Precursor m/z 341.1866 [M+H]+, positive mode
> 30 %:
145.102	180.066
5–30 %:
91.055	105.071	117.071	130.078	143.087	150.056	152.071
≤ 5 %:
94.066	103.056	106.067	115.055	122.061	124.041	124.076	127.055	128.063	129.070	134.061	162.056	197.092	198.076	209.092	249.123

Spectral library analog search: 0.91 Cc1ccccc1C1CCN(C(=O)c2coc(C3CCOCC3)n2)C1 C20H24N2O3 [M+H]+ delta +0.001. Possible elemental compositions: C11H26FN6O3P (+1.5 ppm), C20H24N2O3 (+1.9 ppm), C15H33ClN2S2 (+5.7 ppm); 41 CHNOPSFCl formulas within 10 ppm. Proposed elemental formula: C20H24N2O3. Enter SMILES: n1c(C(=O)N2CCCC2c2ccccc2C)coc1C1CCOCC1. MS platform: Bruker timsTOF Pro 2. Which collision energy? 40 eV. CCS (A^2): 185.5.
